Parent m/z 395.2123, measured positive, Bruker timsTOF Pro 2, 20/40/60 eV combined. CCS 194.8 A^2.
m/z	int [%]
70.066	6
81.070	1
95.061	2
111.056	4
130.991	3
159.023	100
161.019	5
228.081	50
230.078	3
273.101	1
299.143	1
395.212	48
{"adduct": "[M+H]+", "formula": "C19H30N4O3S", "smiles": "CCn1cc(S(=O)(=O)N2CCCC2C(=O)N2CCCC2C2CCCC2)cn1"}
